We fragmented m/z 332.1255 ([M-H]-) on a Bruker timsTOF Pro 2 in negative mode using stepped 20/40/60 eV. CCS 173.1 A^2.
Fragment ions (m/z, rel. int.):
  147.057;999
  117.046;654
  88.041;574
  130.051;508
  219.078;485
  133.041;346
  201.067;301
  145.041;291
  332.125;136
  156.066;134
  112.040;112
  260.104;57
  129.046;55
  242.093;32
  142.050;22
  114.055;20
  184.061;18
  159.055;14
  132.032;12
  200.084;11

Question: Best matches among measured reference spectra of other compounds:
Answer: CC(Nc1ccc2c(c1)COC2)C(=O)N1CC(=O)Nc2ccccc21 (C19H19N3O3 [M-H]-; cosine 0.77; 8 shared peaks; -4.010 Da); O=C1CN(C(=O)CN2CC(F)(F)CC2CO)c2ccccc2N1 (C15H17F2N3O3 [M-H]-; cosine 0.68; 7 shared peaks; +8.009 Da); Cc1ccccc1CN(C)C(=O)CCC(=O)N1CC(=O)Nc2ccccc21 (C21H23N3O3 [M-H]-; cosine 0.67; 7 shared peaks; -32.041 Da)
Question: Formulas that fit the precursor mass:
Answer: C16H19N3O5 (+0.9 ppm), C13H20FN3O6 (-2.5 ppm), C11H20ClN7O3 (+3.5 ppm); 55 CHNOPSFCl formulas within 10 ppm
Question: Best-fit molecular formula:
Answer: C16H19N3O5
Question: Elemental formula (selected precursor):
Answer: C16H18N3O5-
Question: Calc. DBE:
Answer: 9
Question: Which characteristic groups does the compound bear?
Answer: ester; amide; lactam; benzene ring
Question: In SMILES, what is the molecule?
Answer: CC(=O)NC(C)C(=O)OC(C)C(=O)N1CC(=O)Nc2ccccc21
Question: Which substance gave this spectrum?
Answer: 1-oxo-1-(3-oxo-1,2,3,4-tetrahydroquinoxalin-1-yl)propan-2-yl (2S)-2-acetamidopropanoate
